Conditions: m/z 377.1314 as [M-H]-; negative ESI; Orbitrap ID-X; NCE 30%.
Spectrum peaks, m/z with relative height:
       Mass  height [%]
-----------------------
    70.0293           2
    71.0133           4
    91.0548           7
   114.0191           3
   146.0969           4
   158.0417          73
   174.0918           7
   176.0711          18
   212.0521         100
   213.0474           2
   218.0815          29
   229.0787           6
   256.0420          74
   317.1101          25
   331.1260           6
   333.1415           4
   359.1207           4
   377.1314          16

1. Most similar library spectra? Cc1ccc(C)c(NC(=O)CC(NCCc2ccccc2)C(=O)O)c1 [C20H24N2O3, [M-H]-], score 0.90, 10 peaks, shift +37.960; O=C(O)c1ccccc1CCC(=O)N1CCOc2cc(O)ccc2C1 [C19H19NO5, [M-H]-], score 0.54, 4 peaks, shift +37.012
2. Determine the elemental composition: C19H20F2N2O4
3. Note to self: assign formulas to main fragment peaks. 333.1415 C18H19F2N2O2-, 331.1260 C18H17F2N2O2-, 218.0815 C12H12NO3-, 176.0711 C10H10NO2-, 174.0918 C11H12NO-, 146.0969 C10H12N-, 91.0548 C7H7-, 71.0133 C3H3O2-
4. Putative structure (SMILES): O=C(CC(NCCc1ccccc1)C(=O)O)Nc1ccc(OC(F)F)cc1
